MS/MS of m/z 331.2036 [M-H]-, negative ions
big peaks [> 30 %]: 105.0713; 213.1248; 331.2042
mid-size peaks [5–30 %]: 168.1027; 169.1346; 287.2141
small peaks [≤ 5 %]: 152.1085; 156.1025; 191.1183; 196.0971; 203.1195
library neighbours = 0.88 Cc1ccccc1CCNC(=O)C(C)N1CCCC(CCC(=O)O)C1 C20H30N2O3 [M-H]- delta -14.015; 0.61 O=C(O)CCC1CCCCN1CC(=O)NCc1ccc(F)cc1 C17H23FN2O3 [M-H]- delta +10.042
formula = C19H28N2O3
fragments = 287.2141 C18H27N2O-, 213.1248 C10H17N2O3-, 169.1346 C9H17N2O-, 168.1027 C9H14NO2-, 105.0713 C8H9-
smiles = Cc1ccccc1CCNC(=O)CN1CCCC(CC(=O)O)CC1
instrument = Bruker timsTOF Pro 2
collision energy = 40 eV
ccs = 182.9
